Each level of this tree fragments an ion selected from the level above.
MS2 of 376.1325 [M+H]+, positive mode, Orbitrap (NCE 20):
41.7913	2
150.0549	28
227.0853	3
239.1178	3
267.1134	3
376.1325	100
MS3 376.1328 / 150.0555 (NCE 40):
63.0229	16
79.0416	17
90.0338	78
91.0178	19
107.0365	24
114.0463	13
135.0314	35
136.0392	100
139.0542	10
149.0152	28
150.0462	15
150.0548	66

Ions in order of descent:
C18H22N3O4S+, minus C10H14N2O2S gives C8H8NO2+
{"formula": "C18H21N3O4S", "smiles": "CCNS(=O)(=O)c1ccc2c(c1)N(C(=O)Cc1ccc(OC)cn1)CC2"}
